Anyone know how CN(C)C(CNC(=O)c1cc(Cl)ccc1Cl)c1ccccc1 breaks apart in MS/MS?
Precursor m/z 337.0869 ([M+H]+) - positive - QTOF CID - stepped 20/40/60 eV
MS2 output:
172.958 100
292.030 49
144.962 27
108.985 5
337.088 4
CCS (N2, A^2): 178.7
